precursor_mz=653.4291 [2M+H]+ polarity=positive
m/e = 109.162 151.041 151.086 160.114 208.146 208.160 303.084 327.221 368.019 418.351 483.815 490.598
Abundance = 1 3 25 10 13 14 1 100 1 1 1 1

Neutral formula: C19H26N4O. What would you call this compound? (3S)-1,3-dimethyl-4-[5-methyl-1-(propan-2-yl)-1H-pyrazole-4-carbonyl]-2,3,4,5-tetrahydro-1H-1,4-benzodiazepine. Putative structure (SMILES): n1(C(C)C)ncc(C(=O)N2Cc3ccccc3N(C)CC2C)c1C. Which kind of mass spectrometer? Bruker timsTOF Pro 2. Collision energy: stepped 20/40/60 eV. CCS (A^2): 260.0.
